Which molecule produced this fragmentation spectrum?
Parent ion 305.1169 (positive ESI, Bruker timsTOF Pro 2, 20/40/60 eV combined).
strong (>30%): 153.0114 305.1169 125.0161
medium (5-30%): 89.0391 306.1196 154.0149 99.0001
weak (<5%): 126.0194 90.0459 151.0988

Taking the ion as [M+H]+, the neutral mass is 305.1169 - 1.0073 = 304.1096 Da.
Formula: C15H17ClN4O, +1.8 ppm, RDBE 9 (one of 53 candidates at 10 ppm).
Breaking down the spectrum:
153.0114 C8H6ClO+, loss of C7H12N4
125.0161 C7H6Cl+, loss of C8H12N4O; chlorobenzyl
89.0391 C7H5+, loss of C8H13ClN4O
Likely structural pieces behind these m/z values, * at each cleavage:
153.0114 *C(=O)c1ccc(Cl)c(C)c1
125.0161 *c1ccc(Cl)c(C)c1
89.0391 *c1ccc(*)c(C)c1
Pretty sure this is Cc1nc(C2CCN(C(=O)c3ccc(Cl)c(C)c3)C2)n[nH]1 - formula checks out as C15H17ClN4O.
